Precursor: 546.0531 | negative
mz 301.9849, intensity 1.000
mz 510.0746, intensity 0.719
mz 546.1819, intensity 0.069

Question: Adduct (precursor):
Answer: [M+Cl]-
Question: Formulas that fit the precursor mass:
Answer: C14H24F2N3O11PS (0.0 ppm), C14H25Cl2F6N5S2 (+0.9 ppm), C24H21ClF3NO4S (+1.0 ppm); 259 CHNOPSFCl formulas within 5 ppm
Question: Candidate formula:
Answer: C24H21ClF3NO4S
Question: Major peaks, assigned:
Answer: 510.0746 C24H20ClF3NO4S-
Question: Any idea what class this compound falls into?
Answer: Benzenoids > Benzene and substituted derivatives > Sulfanilides
Question: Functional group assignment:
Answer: carboxylic acid; aniline nitrogen; sulfonamide; benzene ring; aryl fluoride; aryl chloride
Question: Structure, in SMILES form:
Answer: CC(c1ccc(F)cc1CCCC(=O)O)N(c1cc(F)ccc1F)S(=O)(=O)c1ccc(Cl)cc1
Question: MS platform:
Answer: Orbitrap ID-X
Question: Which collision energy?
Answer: NCE 15
